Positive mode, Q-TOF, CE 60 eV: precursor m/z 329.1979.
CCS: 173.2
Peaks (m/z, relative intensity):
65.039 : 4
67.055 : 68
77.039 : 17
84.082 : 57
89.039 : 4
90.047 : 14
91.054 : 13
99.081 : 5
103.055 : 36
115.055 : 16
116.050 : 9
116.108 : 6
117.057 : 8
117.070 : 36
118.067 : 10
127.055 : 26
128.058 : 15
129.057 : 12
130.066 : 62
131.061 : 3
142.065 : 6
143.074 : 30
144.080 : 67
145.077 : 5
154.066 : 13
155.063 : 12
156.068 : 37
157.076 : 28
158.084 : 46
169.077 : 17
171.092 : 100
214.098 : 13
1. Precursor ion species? [M+H]+
2. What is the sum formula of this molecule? C18H24N4O2
3. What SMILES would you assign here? COC1CCC(NC(=O)NCCc2ccc(-n3cccn3)cc2)C1
